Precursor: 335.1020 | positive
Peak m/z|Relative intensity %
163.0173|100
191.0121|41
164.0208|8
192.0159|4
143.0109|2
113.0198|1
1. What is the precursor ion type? [M+H]+
2. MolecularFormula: C14H14F4N2O3
3. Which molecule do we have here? 1-[3-fluoro-5-(trifluoromethyl)benzoyl]-3-hydroxypiperidine-3-carboxamide
4. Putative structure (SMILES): NC(=O)C1(O)CCCN(C(=O)c2cc(F)cc(C(F)(F)F)c2)C1
5. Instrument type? Bruker timsTOF Pro 2
6. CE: 60 eV
7. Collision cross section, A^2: 170.1
